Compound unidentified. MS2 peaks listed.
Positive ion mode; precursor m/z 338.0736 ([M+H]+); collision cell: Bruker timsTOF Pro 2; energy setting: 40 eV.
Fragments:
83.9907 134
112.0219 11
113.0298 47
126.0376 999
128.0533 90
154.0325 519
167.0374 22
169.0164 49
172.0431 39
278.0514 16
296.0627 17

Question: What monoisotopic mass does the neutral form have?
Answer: 337.0652
Question: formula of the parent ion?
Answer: C15H17ClN3O2S+
Question: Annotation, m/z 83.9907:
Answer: C3H2NS+
Question: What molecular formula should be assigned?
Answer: C15H16ClN3O2S
Question: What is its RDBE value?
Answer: 9
Question: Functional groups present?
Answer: amide; benzene ring; thiazole; aryl chloride
Question: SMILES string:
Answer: N(C(=O)c1cnc(C(C)C)s1)c1cc(Cl)ccc1NC(C)=O
